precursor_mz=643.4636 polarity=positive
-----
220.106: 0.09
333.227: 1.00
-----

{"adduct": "[2M+Na]+", "formula": "C16H30N4O2", "smiles": "CN1CCN(C(=O)CCNC(=O)N2CCCC(C)(C)C2)CC1", "instrument": "Bruker timsTOF Pro 2", "collision_energy": "20/40/60 eV combined", "ccs": "260.8"}
